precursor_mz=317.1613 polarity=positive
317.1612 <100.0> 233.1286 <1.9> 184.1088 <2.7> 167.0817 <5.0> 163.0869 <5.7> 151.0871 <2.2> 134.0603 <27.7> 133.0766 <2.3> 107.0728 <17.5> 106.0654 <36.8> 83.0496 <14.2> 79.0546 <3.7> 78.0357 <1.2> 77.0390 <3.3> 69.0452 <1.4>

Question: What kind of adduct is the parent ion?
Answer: [M+H]+
Question: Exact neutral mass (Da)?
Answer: 316.1535
Question: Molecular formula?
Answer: C16H20N4O3
Question: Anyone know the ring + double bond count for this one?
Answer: 9
Question: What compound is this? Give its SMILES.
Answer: Cc1noc(C2OCCC2CNC(=O)Cc2cccnc2C)n1
Question: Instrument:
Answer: Bruker timsTOF Pro 2
Question: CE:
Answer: 20/40/60 eV combined
Question: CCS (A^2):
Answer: 168.9
